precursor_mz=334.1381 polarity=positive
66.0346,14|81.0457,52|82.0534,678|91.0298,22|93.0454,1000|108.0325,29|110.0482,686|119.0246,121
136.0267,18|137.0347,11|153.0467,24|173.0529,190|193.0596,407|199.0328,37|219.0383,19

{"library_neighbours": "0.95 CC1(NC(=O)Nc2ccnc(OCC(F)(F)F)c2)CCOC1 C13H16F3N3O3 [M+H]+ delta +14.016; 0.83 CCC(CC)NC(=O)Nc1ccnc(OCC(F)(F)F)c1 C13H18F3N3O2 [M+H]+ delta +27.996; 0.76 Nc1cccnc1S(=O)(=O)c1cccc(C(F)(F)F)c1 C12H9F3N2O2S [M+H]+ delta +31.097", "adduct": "[M+H]+", "neutral_mass": "333.1300", "formula": "C14H18F3N3O3", "smiles": "c1(NC(=O)NC2(C)CCOCC2)ccnc(OCC(F)(F)F)c1", "name": "3-(4-methyloxan-4-yl)-1-[2-(2,2,2-trifluoroethoxy)pyridin-4-yl]urea", "instrument": "Bruker timsTOF Pro 2", "collision_energy": "60 eV", "ccs": "180.4"}
